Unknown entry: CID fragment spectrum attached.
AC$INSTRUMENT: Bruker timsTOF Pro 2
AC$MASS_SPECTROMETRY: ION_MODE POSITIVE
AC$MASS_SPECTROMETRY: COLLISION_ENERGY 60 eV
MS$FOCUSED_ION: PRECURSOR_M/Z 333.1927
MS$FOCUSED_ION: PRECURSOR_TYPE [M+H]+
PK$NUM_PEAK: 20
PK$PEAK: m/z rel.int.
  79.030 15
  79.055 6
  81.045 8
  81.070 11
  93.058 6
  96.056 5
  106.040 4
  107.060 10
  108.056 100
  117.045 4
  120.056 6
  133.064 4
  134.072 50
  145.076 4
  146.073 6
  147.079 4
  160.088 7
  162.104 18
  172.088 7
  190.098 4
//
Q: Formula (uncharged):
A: C17H24N4O3
Q: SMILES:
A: O=C(O)C1CCCC(NC(=O)C2CCN(c3cnccn3)CC2)C1
